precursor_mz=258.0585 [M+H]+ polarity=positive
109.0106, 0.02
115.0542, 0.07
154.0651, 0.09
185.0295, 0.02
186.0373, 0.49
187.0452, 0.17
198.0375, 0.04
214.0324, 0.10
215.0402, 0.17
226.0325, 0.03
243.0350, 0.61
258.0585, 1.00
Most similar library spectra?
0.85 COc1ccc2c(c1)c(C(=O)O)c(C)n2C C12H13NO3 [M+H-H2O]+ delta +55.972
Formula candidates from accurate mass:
C12H5F2N5 (-0.3 ppm), C8H10F3NO5 (+0.5 ppm), C14H11NO2S (+0.7 ppm), C11H12FNO3S (-3.8 ppm), C9H6F3N5O (-4.7 ppm); 12 CHNOPSFCl formulas within 5 ppm
What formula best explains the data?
C14H11NO2S
Major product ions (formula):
243.0350 C13H9NO2S+; 226.0325 C13H8NOS+; 215.0402 C12H9NOS+; 214.0324 C12H8NOS+; 198.0375 C12H8NS+
Detected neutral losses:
CH3 (a methyl radical) to 243.0350; CH4O (methanol) to 226.0325
Identify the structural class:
Phenols / Methoxyphenols
Annotated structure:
COc1cc(-c2nc3ccccc3s2)ccc1O
MS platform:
Orbitrap ID-X, MSn scans merged into one pseudo-MS2
CE:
merged NCE 20/40/45/60
